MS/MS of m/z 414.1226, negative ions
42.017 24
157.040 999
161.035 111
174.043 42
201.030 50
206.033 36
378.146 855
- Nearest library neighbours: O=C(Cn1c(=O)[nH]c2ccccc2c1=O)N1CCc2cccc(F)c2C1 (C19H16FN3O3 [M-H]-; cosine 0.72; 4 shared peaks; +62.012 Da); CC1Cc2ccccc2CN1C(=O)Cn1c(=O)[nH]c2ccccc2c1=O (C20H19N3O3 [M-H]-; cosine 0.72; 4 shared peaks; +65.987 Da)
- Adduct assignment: [M+Cl]-
- Formula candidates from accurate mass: C21H21N3O4 (0.0 ppm), C16H30ClN3OS2 (+3.5 ppm), C10H24ClF2N7O4 (-3.8 ppm), C15H30N3O2PS2 (+3.9 ppm), C9H24F3N9S2 (-4.3 ppm); 45 CHNOPSFCl formulas within 5 ppm
- MolecularFormula: C21H21N3O4
- 2D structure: COc1ccc(C2CCCN2C(=O)Cn2c(=O)[nH]c3ccccc3c2=O)cc1
- MS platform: Orbitrap ID-X
- Which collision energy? NCE 15/20/60 merged
